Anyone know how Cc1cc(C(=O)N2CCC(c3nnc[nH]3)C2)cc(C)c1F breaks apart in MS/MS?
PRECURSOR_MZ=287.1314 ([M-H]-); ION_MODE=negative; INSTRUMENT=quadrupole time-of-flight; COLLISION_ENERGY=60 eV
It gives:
94.040 23 C4H4N3-
107.048 14
108.056 100 C5H6N3-
CCS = 179.7
